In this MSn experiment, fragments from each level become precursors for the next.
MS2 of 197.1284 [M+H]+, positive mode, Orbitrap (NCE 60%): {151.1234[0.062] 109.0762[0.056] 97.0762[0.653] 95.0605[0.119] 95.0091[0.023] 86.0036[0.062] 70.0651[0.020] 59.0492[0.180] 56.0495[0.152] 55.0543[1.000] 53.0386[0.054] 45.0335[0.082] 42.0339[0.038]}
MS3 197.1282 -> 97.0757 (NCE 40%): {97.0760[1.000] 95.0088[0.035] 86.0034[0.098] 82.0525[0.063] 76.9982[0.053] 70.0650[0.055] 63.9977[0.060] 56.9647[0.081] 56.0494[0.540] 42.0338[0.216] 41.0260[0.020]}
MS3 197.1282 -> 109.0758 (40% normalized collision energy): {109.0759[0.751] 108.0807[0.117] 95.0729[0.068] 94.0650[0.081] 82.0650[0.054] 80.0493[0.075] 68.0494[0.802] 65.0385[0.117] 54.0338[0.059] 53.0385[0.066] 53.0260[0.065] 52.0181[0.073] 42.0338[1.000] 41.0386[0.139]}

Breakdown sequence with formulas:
C10H17N2O2+ -(C5H8O2)-> C5H9N2+
C10H17N2O2+ -(C4H8O2)-> C6H9N2+
Identify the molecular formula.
C10H16N2O2
Propose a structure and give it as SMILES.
Cc1cc(C)n(C(C(=O)O)C(C)C)n1
